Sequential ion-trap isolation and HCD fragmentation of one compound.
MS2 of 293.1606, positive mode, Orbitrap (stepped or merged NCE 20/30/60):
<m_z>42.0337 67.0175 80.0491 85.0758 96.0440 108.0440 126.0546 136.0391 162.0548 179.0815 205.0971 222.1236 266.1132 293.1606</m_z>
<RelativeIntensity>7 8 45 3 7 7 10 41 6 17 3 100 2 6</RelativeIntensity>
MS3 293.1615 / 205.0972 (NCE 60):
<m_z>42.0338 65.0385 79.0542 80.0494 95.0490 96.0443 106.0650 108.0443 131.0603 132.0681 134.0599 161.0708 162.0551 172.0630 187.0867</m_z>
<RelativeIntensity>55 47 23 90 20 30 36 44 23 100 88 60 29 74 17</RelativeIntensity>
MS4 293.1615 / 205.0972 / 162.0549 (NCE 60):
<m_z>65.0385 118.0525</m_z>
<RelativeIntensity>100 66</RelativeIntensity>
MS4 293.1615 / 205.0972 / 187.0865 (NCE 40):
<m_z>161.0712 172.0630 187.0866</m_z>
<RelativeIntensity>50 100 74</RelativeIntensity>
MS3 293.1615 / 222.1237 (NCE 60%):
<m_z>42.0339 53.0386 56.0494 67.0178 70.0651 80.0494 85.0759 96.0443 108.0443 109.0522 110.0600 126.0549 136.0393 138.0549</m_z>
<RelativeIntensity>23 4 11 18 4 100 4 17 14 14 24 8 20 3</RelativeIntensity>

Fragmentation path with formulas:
C14H21N4O3+, minus C3H8N2O gives C11H13N2O2+, minus C2H5N gives C9H8NO2+
C14H21N4O3+, minus C3H8N2O gives C11H13N2O2+, minus H2O gives C11H11N2O+
C14H21N4O3+, minus C3H5NO gives C11H16N3O2+
Precursor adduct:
[M+H]+
Give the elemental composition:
C14H20N4O3
SMILES:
CCNC(=O)N1CCN(C(=O)c2ccn(C)c(=O)c2)CC1
